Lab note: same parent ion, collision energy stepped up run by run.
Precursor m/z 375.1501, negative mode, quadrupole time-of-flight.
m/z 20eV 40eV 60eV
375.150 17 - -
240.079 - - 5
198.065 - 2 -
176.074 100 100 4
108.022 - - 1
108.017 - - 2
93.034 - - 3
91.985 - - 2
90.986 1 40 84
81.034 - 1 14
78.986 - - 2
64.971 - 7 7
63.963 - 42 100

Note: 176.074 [C7H14NO2S-] is the top peak at low CE, replaced by 63.963 [O2S-] once the energy is high.
Adduct: [M-H]-
Fragments: 176.074 C7H14NO2S-, 90.986 C2H3O2S-, 81.034 C5H5O-, 63.963 O2S-
Formula: C18H24N4O3S
Smiles: CC1(C)CCN(C(=O)Nc2cnn(Cc3ccccc3)c2)CCS1(=O)=O
